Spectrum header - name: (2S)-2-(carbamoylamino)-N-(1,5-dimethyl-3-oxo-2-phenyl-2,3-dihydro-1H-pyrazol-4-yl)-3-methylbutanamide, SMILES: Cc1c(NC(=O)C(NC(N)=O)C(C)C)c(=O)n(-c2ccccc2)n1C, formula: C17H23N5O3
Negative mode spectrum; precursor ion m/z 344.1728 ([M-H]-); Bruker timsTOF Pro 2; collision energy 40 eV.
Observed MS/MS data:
214.0626 100 C11H8N3O2-
182.1300 5 C9H16N3O-
180.1127 8 C9H14N3O-
166.0969 3
141.0667 18 C6H9N2O2-
137.0592 5
111.0562 3 C5H7N2O-
92.0499 32
Ion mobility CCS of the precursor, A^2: 189.6
